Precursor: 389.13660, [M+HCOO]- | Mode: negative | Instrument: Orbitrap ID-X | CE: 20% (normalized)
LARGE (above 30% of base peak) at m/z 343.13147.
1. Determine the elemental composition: C19H16N6O
2. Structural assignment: N(C(=O)c1ccc(-n2ccnc2)cc1)c1cccc(-c2n[nH]c(C)n2)c1
